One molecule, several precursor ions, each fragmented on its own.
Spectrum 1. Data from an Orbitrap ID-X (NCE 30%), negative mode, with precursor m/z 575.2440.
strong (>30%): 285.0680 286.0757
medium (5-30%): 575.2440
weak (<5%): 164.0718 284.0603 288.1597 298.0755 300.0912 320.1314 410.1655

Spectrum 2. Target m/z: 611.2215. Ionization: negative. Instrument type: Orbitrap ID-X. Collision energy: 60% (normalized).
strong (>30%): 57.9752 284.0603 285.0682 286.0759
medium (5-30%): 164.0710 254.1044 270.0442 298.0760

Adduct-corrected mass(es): 576.2513 from 575.2440 as [M-H]-, 576.2521 from 611.2215 as [M+Cl]-.
Question: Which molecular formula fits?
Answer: C30H36N6O4S
Question: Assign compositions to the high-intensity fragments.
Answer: from the [M-H]- precursor, 320.1314 C17H22NO3S-, 288.1597 C17H22NO3-, 286.0757 C13H12N5OS-
Question: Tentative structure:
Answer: CCOC(=O)c1cccc(NC(=O)CCCCCCCSc2nnc(Cc3nn(C)c(=O)c4ccccc34)n2C)c1
Question: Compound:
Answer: IL-15-IN-1
